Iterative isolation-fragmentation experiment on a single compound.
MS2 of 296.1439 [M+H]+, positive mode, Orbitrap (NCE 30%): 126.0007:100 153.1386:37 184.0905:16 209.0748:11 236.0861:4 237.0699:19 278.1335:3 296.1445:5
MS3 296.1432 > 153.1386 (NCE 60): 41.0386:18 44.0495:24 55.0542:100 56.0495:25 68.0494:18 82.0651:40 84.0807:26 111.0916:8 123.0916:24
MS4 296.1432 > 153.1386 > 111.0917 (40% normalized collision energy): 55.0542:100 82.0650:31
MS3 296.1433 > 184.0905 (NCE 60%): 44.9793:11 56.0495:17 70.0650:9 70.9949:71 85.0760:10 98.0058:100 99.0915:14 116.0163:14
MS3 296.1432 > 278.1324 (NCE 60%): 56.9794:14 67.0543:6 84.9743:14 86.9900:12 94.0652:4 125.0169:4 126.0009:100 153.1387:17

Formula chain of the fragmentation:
C14H22N3O2S+ -(C5H5NO2S)-> C9H17N2+ -(C3H6)-> C6H11N2+
C14H22N3O2S+ -(H2O)-> C14H20N3OS+
1. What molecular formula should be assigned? C14H21N3O2S
2. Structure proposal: CCCNC(=O)C1CCCN(C(=O)c2csnc2C)C1
